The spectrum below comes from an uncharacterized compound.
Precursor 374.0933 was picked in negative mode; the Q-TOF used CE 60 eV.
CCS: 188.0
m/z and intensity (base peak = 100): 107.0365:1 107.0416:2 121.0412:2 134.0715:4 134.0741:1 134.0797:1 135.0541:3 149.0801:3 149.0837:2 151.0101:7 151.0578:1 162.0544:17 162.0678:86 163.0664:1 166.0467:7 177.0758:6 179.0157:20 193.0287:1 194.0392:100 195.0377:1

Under [M-H]-, neutral M equals 374.0933 + 1.0073 = 375.1006 Da.
Mass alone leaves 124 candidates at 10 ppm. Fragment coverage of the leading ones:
C14H11F2N9O2 +0.5 ppm, 100%
C15H15FN7O2P -0.8 ppm, 100%
C16H17N5O4S +1.2 ppm, 100%
C14H19F2N5OS2 +1.8 ppm, 100%
C11H12F3N9O3 -2.5 ppm, 100%
The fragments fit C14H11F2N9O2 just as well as C16H17N5O4S, but the true formula is C16H17N5O4S (+1.2 ppm, RDBE 11).
Observed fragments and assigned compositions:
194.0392 C8H8N3OS-, loss of C8H8N2O3
162.0678 C8H8N3O-, loss of C8H8N2O3S
151.0101 C5H3N4S-, loss of C11H13NO4
134.0715 C7H8N3-, loss of C9H8N2O4S
Bond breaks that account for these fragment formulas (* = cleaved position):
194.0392 *Sc1nnc(-c2ccoc2C)n1C
162.0678 *c1nnc(-c2ccoc2C)n1C
Here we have 1-[(furan-2-yl)methyl]-3-(2-{[4-methyl-5-(2-methylfuran-3-yl)-4H-1,2,4-triazol-3-yl]sulfanyl}acetyl)urea, C16H17N5O4S, whose SMILES is c1(-c2ccoc2C)nnc(SCC(=O)NC(=O)NCc2ccco2)n1C.
